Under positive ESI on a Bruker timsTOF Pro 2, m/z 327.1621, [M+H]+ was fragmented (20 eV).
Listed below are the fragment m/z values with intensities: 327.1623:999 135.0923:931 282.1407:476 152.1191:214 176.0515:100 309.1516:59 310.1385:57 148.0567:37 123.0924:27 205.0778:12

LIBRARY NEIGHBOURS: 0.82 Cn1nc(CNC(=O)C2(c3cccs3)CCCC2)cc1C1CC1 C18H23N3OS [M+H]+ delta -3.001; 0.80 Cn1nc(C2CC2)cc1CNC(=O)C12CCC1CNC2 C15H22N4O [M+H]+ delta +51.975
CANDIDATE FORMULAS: C18H19FN4O (+1.6 ppm), C11H16F2N10 (+6.4 ppm), C14H25ClF2N2O2 (-7.5 ppm); 41 CHNOPSFCl formulas within 10 ppm
FORMULA: C18H19FN4O
GROUPS: amide; benzene ring; indole; pyrazole; aryl fluoride
SMILES: O=C(Cc1c[nH]c2cc(F)ccc12)NCc1[nH]nc2c1CCCC2
